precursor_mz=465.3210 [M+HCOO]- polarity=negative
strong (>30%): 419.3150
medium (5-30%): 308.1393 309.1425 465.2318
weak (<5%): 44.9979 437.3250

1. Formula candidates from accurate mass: C24H46F2OS (-2.3 ppm), C26H44O4 (-2.8 ppm), C24H43F3O2 (+3.0 ppm); 11 CHNOPSFCl formulas within 5 ppm
2. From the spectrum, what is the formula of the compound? C26H44O4
3. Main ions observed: 419.3150 C26H43O4-, 44.9979 CHO2-
4. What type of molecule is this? Steroids and steroid derivatives / Bile acids, alcohols and derivatives
5. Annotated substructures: carboxylic acid, alcohol, steroid-type tetracycle
6. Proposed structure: C(C)C1C(O)C2C3CCC(C(C)CCC(=O)O)C3(C)CCC2C2(C)CCC(O)CC12
7. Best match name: Obeticholic acid
8. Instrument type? Orbitrap ID-X
9. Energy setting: NCE 20
